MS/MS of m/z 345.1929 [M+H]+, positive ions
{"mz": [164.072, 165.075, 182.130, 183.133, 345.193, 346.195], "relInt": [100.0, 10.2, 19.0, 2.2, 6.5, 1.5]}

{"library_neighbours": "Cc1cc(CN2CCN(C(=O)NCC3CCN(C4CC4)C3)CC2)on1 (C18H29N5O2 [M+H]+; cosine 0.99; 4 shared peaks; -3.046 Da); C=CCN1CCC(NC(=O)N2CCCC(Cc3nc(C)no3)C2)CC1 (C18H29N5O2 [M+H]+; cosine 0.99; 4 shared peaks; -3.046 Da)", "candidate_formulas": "C15H25FN4O4 (-1.0 ppm), C18H24N4O3 (+2.3 ppm), C10H28N6O5S (+4.2 ppm), C10H29ClN8OS (-5.0 ppm), C11H29FN6OS2 (+8.1 ppm); 41 CHNOPSFCl formulas within 10 ppm", "formula": "C18H24N4O3", "smiles": "COC(=O)C(Cc1ccncc1)NC(=O)c1cnn(CC(C)C)c1C", "instrument": "Bruker timsTOF Pro 2", "collision_energy": "20 eV", "ccs": "191.8"}
